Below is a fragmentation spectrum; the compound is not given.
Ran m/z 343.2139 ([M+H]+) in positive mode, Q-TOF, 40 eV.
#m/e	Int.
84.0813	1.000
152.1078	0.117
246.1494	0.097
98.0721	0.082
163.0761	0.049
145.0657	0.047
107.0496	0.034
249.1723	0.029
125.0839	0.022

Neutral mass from [M+H]+: 343.2139 - 1.0073 = 342.2066 Da.
32 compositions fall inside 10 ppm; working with C19H26N4O2 (+3.1 ppm; RDBE 9).
So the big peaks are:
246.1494 C15H20NO2+, loss of C4H7N3
163.0761 C10H11O2+, loss of C9H16N4
152.1078 C9H14NO+, loss of C10H13N3O
145.0657 C10H9O+, loss of C9H18N4O
107.0496 C7H7O+, loss of C12H20N4O
98.0721 C4H8N3+, loss of C15H19NO2
84.0813 C5H10N+, loss of C14H17N3O2; tetrahydropyridinium (piperidine type)
Fragment-to-structure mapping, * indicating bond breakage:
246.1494 *C1CCCN(C(=O)CCCOc2ccccc2)C1
163.0761 *C(=O)CCCOc1ccccc1
152.1078 *CCCC(=O)N1CCCC(*)C1
107.0496 *COc1ccccc1
Taken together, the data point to 1-[3-(3,5-dimethyl-1H-1,2,4-triazol-1-yl)piperidin-1-yl]-4-phenoxybutan-1-one (C19H26N4O2; Cc1nc(C)n(C2CCCN(C(=O)CCCOc3ccccc3)C2)n1).
Closely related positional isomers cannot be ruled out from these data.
